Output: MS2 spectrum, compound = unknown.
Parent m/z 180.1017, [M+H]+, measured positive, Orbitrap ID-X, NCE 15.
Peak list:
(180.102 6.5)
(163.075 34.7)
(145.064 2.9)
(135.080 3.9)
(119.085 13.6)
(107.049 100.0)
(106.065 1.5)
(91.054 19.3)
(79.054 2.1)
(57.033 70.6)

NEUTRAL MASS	179.0946
FRAGMENTS	163.075 C10H11O2+; 91.054 C7H7+; 57.033 C3H5O+
FORMULA	C10H13NO2
SMILES	CC(C(=O)O)C(N)c1ccccc1
